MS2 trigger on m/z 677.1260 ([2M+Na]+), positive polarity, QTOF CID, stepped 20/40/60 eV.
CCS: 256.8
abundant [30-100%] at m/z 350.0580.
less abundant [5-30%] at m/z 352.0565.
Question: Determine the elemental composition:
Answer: C16H13N3O3S
Question: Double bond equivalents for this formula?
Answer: 12
